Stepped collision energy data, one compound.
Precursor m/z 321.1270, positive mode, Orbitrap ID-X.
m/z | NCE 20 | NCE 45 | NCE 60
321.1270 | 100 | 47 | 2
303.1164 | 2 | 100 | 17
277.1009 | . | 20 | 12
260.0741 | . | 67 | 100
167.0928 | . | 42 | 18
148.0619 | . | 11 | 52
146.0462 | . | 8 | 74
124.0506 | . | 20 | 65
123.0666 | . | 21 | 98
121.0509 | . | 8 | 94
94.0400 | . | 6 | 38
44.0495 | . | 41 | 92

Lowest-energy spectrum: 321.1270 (C14H15F2N6O+) on top. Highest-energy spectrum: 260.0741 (C12H8F2N5+) on top.
- Ion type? [M+H]+
- List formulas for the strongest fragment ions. 303.1164 C14H13F2N6+; 277.1009 C12H11F2N6+; 260.0741 C12H8F2N5+; 148.0619 C6H6N5+; 146.0462 C6H4N5+; 44.0495 C2H6N+
- Neutral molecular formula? C14H14F2N6O
- Which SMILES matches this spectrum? N(CCO)c1nc(Nc2ccc(F)c(F)c2)nc2c1cnn2C
